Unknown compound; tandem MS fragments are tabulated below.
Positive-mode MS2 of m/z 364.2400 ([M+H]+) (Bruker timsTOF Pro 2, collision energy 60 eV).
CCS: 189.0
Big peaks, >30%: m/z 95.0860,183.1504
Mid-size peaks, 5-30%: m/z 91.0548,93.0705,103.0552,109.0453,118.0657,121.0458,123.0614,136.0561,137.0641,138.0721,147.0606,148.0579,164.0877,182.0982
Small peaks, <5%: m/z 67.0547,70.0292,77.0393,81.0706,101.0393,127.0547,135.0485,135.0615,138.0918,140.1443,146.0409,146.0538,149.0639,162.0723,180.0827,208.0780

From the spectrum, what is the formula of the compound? C20H30FN3O2. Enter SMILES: CN(C)CC1(CNC(=O)N2CCOC(c3cccc(F)c3)C2)CCCC1.
